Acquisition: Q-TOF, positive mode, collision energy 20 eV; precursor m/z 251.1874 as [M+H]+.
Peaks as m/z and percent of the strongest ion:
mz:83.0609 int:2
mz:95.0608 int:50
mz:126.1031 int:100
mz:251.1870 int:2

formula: C13H22N4O
precursor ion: C13H23N4O+
fragments: 126.1031 C6H12N3+, 95.0608 C5H7N2+
rdbe: 5
smiles: CN(Cc1nccn1C)C(=O)NC1CCCCC1
